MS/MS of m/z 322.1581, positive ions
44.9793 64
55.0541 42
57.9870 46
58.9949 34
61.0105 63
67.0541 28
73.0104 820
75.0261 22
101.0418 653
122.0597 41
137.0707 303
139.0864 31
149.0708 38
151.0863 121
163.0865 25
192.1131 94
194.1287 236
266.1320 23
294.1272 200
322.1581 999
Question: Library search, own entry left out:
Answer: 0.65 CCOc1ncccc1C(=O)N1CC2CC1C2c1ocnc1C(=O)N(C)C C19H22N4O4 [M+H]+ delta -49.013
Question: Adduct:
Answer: [M+H]+
Question: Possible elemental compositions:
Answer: C15H25ClFNO3 (+0.4 ppm), C16H23N3O2S (-0.9 ppm), C9H23N9S2 (-3.0 ppm); 15 CHNOPSFCl formulas within 5 ppm
Question: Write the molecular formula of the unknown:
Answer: C16H23N3O2S
Question: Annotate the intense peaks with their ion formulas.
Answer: 294.1272 C14H20N3O2S+, 194.1287 C10H16N3O+, 192.1131 C10H14N3O+, 151.0863 C8H11N2O+, 137.0707 C7H9N2O+, 101.0418 C5H9S+, 73.0104 C3H5S+, 44.9793 CHS+
Question: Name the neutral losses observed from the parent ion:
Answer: C2H4 (ethylene) to 294.1272
Question: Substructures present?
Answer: amide, methoxy, thioether, pyridine, piperazine
Question: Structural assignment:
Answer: COc1cncc(N2CCN(C(=O)C3(SC)CCC3)CC2)c1
Question: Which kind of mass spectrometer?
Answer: Orbitrap ID-X
Question: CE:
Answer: NCE 20/45/60 merged
